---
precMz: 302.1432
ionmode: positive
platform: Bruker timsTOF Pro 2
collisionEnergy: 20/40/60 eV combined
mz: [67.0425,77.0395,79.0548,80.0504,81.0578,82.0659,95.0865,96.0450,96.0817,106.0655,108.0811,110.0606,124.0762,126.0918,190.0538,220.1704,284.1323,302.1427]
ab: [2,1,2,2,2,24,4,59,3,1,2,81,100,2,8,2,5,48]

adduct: [M+H]+
neutral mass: 301.1348
precursor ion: C14H24NO4S+
fragments: 124.0762 C7H10NO+, 110.0606 C6H8NO+, 96.0450 C5H6NO+
formula: C14H23NO4S
rdbe: 4
groups: alcohol
smiles: CCc1noc(C)c1CS(=O)(=O)CC1(O)CCCCC1
